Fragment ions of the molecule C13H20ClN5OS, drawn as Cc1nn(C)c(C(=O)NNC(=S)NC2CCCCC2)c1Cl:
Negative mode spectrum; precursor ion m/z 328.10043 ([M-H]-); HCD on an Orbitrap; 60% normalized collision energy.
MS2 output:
| m/z | rel. int. | ion |
|---|---|---|
| 57.00884 | 92 | CHN2O- |
| 57.97508 | 16 | CNS- |
| 71.97810 | 18 | CN2S- |
| 87.99528 | 58 |  |
| 123.09210 | 19 |  |
| 129.02184 | 100 | C5H6ClN2- |
| 187.03835 | 47 | C6H8ClN4O- |
